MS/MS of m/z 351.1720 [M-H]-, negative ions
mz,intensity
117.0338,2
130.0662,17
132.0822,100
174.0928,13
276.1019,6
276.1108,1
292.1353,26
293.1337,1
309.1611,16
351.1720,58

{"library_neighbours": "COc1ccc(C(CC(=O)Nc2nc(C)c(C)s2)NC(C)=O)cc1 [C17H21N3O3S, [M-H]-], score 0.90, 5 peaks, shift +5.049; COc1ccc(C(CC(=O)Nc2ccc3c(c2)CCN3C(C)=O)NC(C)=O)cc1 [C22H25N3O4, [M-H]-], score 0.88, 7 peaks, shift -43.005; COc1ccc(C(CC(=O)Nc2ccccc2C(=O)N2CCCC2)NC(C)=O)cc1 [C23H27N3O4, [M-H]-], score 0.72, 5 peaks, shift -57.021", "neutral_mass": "352.1787", "formula": "C21H24N2O3", "smiles": "COc1ccc(C(CC(=O)Nc2ccc3c(c2)CCC3)NC(C)=O)cc1", "instrument": "Bruker timsTOF Pro 2", "collision_energy": "20/40/60 eV combined", "ccs": "196.8"}
